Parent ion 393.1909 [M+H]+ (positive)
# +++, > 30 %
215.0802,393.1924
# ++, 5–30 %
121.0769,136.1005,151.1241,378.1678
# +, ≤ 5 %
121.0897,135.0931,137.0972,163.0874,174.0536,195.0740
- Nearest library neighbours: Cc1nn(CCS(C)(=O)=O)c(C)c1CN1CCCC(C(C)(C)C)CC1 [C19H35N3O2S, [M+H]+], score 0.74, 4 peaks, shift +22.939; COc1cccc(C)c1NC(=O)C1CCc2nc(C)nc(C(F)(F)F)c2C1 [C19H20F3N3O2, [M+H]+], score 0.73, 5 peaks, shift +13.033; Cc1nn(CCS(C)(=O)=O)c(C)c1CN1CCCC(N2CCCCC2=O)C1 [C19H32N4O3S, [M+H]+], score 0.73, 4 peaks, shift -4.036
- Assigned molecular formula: C20H23F3N4O
- Annotated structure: Cc1nc2c(c(C(F)(F)F)n1)CC(C(=O)Nc1cccc(N(C)C)c1C)CC2
- Which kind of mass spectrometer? Bruker timsTOF Pro 2
- Collision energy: stepped 20/40/60 eV
- Collision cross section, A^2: 198.1
